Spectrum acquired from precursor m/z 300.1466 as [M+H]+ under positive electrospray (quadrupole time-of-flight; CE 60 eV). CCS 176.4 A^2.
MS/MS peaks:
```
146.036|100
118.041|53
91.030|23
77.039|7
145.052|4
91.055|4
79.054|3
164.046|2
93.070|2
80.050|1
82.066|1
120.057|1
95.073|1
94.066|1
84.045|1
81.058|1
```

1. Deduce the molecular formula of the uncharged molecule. C15H17N5O2
2. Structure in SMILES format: O=C1CCC(NC(=O)c2cn3cccnc3n2)C(C2CC2)N1
